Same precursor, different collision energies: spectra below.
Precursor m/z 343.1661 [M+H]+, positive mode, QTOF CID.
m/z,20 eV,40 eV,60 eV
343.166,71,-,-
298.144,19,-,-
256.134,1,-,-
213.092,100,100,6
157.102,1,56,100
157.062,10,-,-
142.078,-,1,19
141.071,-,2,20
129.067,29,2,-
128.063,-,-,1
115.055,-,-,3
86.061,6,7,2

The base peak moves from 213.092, C14H13O2+, at the lowest energy to 157.102, C12H13+, at the highest.
Top-ranked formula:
C19H22N2O4
What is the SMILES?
CC(C)c1cccc(-c2ccc(C(=O)N3CCOC(C(N)=O)C3)o2)c1
